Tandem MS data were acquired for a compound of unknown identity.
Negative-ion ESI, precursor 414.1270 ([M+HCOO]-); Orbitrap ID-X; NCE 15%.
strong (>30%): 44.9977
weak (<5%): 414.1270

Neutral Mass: 369.1300
Precursor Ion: C18H19F3N3O5-
Formula: C17H18F3N3O3
Rdbe: 9
Class: Imidazolidines
Groups: imide, alcohol, nitrile, urea, benzene ring, trifluoromethyl
Smiles: C1(=O)N(c2ccc(C#N)c(C(F)(F)F)c2)C(=O)C(C)(C)N1CCCCO
